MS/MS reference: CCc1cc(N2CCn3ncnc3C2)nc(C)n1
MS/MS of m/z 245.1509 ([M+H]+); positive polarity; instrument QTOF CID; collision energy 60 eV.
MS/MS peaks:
Big peaks (30-100%) | 107.0608 [C6H7N2+] 150.1031 [C8H12N3+]
Mid-size peaks (5-30%) | 80.0501 81.0449 [C4H5N2+] 82.0653 92.0501 [C6H6N+] 93.0577 95.0610 [C5H7N2+] 96.0681 97.0766 109.0760 [C6H9N2+] 121.0766 [C7H9N2+] 122.0827 [C7H10N2+] 123.0911 [C7H11N2+] 135.0802 [C7H9N3+] 148.0875 [C8H10N3+]
